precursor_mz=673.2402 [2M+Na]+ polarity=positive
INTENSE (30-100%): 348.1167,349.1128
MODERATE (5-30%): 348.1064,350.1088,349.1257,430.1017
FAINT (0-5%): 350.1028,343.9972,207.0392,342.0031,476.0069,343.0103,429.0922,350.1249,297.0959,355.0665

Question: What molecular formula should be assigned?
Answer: C18H19N3OS
Question: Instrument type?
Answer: Bruker timsTOF Pro 2
Question: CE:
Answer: 40 eV
Question: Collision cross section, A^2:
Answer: 237.9
